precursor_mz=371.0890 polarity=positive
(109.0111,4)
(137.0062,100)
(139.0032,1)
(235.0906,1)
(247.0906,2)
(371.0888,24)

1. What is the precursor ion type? [M+H]+
2. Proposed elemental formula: C19H18N2O2S2
3. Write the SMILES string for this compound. O=c1[nH]c(C2CSc3ccccc3O2)nc2sc3c(c12)CCCCC3
4. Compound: 5-(2,3-dihydro-1,4-benzoxathiin-2-yl)-8-thia-4,6-diazatricyclo[7.5.0.0,2,7]tetradeca-1(9),2(7),5-trien-3-one
5. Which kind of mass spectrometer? Bruker timsTOF Pro 2
6. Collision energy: stepped 20/40/60 eV
7. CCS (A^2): 182.5
